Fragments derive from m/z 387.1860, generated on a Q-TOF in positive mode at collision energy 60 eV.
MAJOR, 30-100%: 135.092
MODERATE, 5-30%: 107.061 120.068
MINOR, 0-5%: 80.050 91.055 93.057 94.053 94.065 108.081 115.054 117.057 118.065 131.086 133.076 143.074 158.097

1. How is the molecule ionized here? [M+H]+
2. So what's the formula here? C20H26N4O2S
3. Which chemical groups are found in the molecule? nitrile, sulfonamide, benzene ring, imidazole
4. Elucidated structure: C1CCCn2cc(CN(Cc3ccccc3C(C)(C)C#N)S(C)(=O)=O)nc21
